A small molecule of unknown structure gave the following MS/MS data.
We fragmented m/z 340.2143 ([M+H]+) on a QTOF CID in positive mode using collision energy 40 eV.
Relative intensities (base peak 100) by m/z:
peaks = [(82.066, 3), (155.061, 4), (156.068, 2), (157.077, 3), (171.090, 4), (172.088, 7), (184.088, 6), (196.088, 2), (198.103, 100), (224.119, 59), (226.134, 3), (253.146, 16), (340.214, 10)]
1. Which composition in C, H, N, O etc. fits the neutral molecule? C19H25N5O
2. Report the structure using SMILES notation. c1cnc(-c2ccccc2)nc1N1CCN(CC(=O)NC(C)C)CC1
